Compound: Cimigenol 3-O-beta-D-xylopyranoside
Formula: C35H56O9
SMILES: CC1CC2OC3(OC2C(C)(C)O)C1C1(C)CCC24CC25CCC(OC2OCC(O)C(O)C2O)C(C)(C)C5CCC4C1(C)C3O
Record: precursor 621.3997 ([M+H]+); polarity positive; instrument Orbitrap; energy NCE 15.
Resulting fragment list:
5-30%:
585.3779 [C35H53O7+]
>30%:
435.3254 [C30H43O2+], 453.3358 [C30H45O3+]
